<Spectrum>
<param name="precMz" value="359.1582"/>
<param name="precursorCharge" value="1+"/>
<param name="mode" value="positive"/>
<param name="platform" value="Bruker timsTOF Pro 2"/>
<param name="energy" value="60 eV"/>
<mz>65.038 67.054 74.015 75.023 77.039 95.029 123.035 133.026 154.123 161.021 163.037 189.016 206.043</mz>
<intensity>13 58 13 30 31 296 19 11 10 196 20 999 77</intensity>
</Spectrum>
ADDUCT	[M+H]+
FORMULA	C17H21F3N2O3
SMILES	O=C(NC1CCCC1N1CCC(O)C1)c1ccc(OC(F)(F)F)cc1
